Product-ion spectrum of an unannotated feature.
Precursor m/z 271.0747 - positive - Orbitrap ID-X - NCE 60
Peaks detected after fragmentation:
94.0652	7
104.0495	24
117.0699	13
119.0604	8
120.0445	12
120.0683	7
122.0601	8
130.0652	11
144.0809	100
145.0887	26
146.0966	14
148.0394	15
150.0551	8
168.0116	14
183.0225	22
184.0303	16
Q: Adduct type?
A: [M+H]+
Q: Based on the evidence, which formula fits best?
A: C11H14N2O4S
Q: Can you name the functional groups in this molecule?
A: carboxylic acid; aniline nitrogen; sulfonamide; benzene ring
Q: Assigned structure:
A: C(C=C)N(C)c1ccc(S(N)(=O)=O)cc1C(=O)O
